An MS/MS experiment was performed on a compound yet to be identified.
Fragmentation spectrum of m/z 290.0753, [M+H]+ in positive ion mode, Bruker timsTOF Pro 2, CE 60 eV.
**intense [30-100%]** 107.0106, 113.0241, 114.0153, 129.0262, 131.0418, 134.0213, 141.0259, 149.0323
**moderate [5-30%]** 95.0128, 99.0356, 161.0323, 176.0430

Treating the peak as [M+H]+ leaves a neutral of 290.0753 - 1.0073 = 289.0680 Da.
Formula: C11H10F3N3O3, +2.1 ppm, RDBE 7 (one of 42 candidates at 10 ppm).
So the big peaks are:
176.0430 C6H5F3N3+, loss of C5H6O3
149.0323 C5H4F3N2+, loss of C6H7NO3
141.0259 C6H3F2N2+, loss of C5H8FNO3
131.0418 C5H5F2N2+, loss of C6H6FNO3
129.0262 C5H3F2N2+, loss of C6H8FNO3
114.0153 C5H2F2N+, loss of C6H9FN2O3
113.0241 C5H5O3+, loss of C6H6F3N3
Annotated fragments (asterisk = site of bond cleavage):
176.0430 *NCc1nccc(C(F)(F)F)n1
149.0323 *c1nccc(C(F)(F)F)n1
113.0241 *C(=O)C1CC1C(=O)O
The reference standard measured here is 2-({[4-(trifluoromethyl)pyrimidin-2-yl]methyl}carbamoyl)cyclopropane-1-carboxylic acid, C11H10F3N3O3, O=C(O)C1CC1C(=O)NCc1nccc(C(F)(F)F)n1.
